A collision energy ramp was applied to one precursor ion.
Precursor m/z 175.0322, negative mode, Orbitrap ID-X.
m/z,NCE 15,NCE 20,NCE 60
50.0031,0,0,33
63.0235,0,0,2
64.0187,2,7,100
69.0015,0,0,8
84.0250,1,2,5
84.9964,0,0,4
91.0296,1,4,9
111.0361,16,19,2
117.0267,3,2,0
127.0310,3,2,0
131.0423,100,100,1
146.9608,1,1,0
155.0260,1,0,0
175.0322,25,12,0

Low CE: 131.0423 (C5H5F2N2-) most intense. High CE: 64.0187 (C4H2N-) most intense.
Question: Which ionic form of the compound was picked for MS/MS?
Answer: [M-H]-
Question: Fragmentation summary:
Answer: 131.0423 C5H5F2N2-, 111.0361 C5H4FN2-, 64.0187 C4H2N-
Question: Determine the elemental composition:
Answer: C6H6F2N2O2
Question: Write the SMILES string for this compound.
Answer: Cn1ncc(C(=O)O)c1C(F)F
Question: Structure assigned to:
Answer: 5-(difluoromethyl)-1-methyl-1H-pyrazole-4-carboxylic acid
